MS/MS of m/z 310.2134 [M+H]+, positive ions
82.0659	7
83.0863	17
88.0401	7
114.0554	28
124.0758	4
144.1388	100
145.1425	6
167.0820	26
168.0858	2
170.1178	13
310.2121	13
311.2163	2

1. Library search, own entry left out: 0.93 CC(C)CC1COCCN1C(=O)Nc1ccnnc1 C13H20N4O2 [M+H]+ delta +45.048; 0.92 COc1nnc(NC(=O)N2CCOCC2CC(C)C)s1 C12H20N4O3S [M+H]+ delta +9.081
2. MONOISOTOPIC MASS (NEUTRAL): 309.2052
3. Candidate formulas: C16H27N3O3 (+2.9 ppm), C15H32ClNO3 (-3.1 ppm), C11H28ClN7O (+5.6 ppm), C10H28N7O2P (+6.2 ppm), C13H31N3O3S (-8.1 ppm); 14 CHNOPSFCl formulas within 10 ppm
4. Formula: C16H27N3O3
5. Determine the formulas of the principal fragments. 170.1178 C9H16NO2+; 167.0820 C8H11N2O2+; 144.1388 C8H18NO+; 114.0554 C5H8NO2+; 83.0863 C6H11+
6. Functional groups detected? urea; morpholine
7. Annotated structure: Cc1noc(C)c1CCNC(=O)N1CCOCC1CC(C)C
8. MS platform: Bruker timsTOF Pro 2
9. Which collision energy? 20/40/60 eV combined
